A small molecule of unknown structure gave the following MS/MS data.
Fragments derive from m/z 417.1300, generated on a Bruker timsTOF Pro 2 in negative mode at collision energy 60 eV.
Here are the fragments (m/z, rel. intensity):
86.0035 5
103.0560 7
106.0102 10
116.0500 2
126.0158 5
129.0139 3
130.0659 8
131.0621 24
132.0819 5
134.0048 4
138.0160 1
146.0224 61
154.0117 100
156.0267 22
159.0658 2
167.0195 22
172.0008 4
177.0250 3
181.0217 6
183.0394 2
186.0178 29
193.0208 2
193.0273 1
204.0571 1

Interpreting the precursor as [M-H]- gives M = 417.1300 + 1.0073, i.e. 418.1373 Da.
Accurate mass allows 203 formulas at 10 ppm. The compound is C19H17F3N6O2 (+1.8 ppm, 13 rings plus double bonds).
Assigned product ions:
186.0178 C8H3F3NO-, loss of C11H13N5O
181.0217 C8H3F2N2O-, loss of C11H13FN4O
172.0008 C7HF3NO-, loss of C12H15N5O
156.0267 C7H4F2NO-, loss of C12H12FN5O
146.0224 C6H3F3N-, loss of C13H13N5O2
126.0158 C6H2F2N-, loss of C13H14FN5O2
106.0102 C6HFN-, loss of C13H15F2N5O2
It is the C19H17F3N6O2 compound drawn as Cc1ccc(-c2nnn(C(C)C(=O)NCC(=O)Nc3ccc(F)c(F)c3F)n2)cc1.
